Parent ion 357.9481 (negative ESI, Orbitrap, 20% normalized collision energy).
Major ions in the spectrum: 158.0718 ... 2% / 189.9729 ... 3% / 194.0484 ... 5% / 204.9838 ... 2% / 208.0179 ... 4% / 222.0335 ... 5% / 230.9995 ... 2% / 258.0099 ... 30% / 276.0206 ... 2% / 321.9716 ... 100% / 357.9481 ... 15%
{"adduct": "[M-H]-", "neutral_mass": "358.9568", "precursor_ion": "C9H10Cl2N3O4S2-", "fragments": "321.9716 C9H9ClN3O4S2-; 258.0099 C9H9ClN3O2S-; 222.0335 C9H8N3O2S-; 208.0179 C8H6N3O2S-", "neutral_losses": "ClH (hydrogen chloride) to 321.9716", "formula": "C9H11Cl2N3O4S2", "rdbe": "5", "class": "Thiadiazines / Benzothiadiazines", "groups": "aniline nitrogen; sulfonamide; benzene ring; aryl chloride", "smiles": "CN1C(CCl)Nc2cc(Cl)c(S(N)(=O)=O)cc2S1(=O)=O", "name": "methyclothiazide"}
